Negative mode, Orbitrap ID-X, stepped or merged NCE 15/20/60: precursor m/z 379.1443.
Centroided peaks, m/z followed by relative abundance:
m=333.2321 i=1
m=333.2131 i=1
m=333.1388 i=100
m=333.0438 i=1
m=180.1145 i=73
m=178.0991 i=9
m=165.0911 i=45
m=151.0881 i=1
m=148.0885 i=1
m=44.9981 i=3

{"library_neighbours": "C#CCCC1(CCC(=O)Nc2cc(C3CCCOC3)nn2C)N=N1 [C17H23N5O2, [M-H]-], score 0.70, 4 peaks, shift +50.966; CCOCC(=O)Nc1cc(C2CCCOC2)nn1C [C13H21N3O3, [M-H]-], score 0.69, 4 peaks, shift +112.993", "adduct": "[M+HCOO]-", "neutral_mass": "334.1463", "formula": "C16H22N4O2S", "groups": "urea, thiophene, pyrazole", "smiles": "CC(NC(=O)Nc1cc(C2CCCOC2)nn1C)c1cccs1"}
